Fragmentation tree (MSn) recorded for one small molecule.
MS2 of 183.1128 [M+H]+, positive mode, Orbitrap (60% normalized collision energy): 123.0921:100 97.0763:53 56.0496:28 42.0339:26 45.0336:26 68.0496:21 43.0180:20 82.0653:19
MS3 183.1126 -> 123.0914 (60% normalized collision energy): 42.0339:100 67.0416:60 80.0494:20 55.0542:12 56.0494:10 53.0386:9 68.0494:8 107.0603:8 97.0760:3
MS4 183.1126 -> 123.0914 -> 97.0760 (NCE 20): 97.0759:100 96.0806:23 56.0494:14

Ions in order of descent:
C9H15N2O2+ -(C2H4O2)-> C7H11N2+ -(C2H2)-> C5H9N2+
FORMULA: C9H14N2O2
SMILES: c1(C(C)CC(=O)O)c(C)n[nH]c1C
